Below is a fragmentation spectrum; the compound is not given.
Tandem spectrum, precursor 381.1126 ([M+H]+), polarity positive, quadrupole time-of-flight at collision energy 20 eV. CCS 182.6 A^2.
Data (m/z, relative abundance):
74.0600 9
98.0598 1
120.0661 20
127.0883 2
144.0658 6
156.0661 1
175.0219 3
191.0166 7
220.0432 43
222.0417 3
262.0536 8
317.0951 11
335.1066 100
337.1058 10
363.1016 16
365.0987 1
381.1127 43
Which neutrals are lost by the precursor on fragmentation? H2O (water) to 363.1016, CH2O2 (formic acid (or H2O + CO)) to 335.1066
Candidate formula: C17H20N2O6S
Top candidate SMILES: CC(O)(CNC(=O)CCNS(=O)(=O)c1ccc2ccccc2c1)C(=O)O
Library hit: 2-hydroxy-2-methyl-3-[3-(naphthalene-2-sulfonamido)propanamido]propanoic acid
